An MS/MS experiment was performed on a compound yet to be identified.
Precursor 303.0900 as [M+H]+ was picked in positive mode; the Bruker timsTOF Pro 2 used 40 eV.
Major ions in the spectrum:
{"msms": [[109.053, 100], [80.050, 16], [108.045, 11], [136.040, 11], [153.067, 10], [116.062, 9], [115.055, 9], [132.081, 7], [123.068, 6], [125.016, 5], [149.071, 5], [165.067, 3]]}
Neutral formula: C16H15ClN2O2. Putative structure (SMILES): Cn1ccc(C(=O)NC2CC2c2cccc(Cl)c2)cc1=O.
